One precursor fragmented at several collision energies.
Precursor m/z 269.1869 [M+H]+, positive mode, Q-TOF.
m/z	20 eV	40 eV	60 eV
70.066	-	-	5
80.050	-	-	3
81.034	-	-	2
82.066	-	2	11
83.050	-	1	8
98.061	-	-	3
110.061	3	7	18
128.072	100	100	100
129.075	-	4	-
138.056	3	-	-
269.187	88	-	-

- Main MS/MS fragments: 128.072 C6H10NO2+; 110.061 C6H8NO+; 82.066 C5H8N+
- From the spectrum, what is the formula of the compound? C14H24N2O3
- Best-matching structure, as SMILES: CC1CCC(NC(=O)CN2CCC(C(=O)O)C2)CC1
- Known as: 1-{[(4-methylcyclohexyl)carbamoyl]methyl}pyrrolidine-3-carboxylic acid
